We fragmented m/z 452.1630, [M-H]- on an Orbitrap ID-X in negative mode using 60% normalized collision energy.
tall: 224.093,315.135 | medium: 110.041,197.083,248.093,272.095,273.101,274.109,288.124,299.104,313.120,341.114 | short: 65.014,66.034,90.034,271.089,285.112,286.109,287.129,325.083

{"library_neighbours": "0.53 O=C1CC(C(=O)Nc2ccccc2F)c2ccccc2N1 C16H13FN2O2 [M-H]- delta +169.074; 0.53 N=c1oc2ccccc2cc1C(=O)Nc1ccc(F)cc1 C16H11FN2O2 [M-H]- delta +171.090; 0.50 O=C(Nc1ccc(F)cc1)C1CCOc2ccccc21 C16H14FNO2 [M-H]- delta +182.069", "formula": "C25H20FN7O", "fragments": "341.114 C19H13N6O-; 315.135 C18H15N6-; 313.120 C18H13N6-; 299.104 C17H11N6-; 248.093 C14H10N5-; 224.093 C12H10N5-; 197.083 C11H9N4-; 110.041 C6H5FN-", "smiles": "Cn1cc(-c2ccc3c(Nc4cccc(NC(=O)Nc5cccc(F)c5)c4)ncnc3c2)cn1", "name": "SP-96"}
